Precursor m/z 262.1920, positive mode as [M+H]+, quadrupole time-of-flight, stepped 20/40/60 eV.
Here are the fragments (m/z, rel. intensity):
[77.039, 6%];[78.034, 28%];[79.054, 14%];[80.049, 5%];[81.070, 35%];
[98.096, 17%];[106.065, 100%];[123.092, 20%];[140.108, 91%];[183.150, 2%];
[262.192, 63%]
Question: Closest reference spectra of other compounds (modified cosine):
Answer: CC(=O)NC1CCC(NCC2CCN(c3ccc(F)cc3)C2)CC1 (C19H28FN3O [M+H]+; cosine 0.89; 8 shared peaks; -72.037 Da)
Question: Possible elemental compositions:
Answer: C12H24FN3O2 (-2.0 ppm), C15H23N3O (+2.3 ppm), C13H28NO2P (-4.0 ppm), C14H28ClNO (-4.7 ppm); 5 CHNOPSFCl formulas within 10 ppm
Question: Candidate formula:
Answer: C15H23N3O
Question: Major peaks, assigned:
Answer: 140.108 C8H14NO+; 123.092 C7H11N2+; 106.065 C7H8N+; 98.096 C6H12N+; 81.070 C6H9+; 79.054 C6H7+; 78.034 C5H4N+; 77.039 C6H5+
Question: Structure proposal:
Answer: CC(=O)NC1CCC(NC(C)c2ccccn2)CC1
Question: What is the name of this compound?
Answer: N-(4-{[1-(pyridin-2-yl)ethyl]amino}cyclohexyl)acetamide
